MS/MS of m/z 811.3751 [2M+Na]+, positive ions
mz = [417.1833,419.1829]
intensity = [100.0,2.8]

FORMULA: C20H30N2O4S
INSTRUMENT: Bruker timsTOF Pro 2
COLLISION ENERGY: 40 eV
CCS: 284.9
